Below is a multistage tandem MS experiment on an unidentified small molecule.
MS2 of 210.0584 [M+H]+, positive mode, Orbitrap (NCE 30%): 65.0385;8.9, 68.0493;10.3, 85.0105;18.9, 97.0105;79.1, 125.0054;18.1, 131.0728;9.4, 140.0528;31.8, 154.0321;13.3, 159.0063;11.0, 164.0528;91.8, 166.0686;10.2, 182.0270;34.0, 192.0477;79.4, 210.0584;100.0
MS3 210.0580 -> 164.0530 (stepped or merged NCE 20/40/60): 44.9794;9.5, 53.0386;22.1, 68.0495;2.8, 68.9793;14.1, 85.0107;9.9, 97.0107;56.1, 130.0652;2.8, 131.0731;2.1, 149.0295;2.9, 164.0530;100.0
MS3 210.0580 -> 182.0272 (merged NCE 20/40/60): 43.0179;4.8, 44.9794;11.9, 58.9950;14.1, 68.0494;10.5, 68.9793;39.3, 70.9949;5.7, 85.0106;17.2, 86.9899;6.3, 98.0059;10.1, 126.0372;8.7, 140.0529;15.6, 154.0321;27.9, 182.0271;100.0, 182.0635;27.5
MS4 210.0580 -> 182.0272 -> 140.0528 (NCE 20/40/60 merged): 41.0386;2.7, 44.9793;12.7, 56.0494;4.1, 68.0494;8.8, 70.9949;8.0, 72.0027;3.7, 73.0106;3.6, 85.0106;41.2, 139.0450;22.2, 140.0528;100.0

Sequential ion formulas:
C10H12NO2S+ -(CH2O2)-> C9H10NS+
C10H12NO2S+ -(C2H4)-> C8H8NO2S+
Molecular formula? C10H11NO2S. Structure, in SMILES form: O=C(O)c1sc(C2CC2)nc1C1CC1. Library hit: dicyclopropyl-1,3-thiazole-5-carboxylic acid.
